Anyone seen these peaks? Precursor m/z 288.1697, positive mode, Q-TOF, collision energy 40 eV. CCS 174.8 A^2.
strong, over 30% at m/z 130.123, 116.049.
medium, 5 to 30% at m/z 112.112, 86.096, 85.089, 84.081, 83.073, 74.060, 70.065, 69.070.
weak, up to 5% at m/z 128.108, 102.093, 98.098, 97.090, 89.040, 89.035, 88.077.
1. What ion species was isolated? [M+H]+
2. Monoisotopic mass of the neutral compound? 287.1634
3. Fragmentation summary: 130.123 C7H16NO+; 116.049 C8H6N+; 112.112 C7H14N+; 86.096 C5H12N+; 85.089 C5H11N+; 74.060 C3H8NO+; 70.065 C4H8N+; 69.070 C5H9+
4. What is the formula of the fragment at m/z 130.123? C7H16NO+
5. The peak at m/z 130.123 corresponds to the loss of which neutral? C9H6N2O
6. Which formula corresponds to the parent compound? C16H21N3O2
7. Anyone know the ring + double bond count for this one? 8
8. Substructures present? nitrile, urea, benzene ring, morpholine
9. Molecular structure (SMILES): CCC1(C)CN(C(=O)NCc2ccc(C#N)cc2)CCO1
